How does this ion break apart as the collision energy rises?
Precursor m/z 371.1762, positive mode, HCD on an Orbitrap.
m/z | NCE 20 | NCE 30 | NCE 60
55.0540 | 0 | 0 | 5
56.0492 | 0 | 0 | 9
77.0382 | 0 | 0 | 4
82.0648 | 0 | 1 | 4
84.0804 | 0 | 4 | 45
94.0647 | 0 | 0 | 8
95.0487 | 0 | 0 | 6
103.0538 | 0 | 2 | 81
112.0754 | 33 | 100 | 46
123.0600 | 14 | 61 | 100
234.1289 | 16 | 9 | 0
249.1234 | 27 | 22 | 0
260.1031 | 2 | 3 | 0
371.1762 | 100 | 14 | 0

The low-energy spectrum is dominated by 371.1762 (C21H24FN2O3+), the high-energy spectrum by 123.0600 (C8H8F+).
ADDUCT: [M+H]+
FORMULA: C21H23FN2O3
SMILES: CC(c1ccccc1F)N1CCC(C(=O)Nc2ccc3c(c2)OCO3)CC1
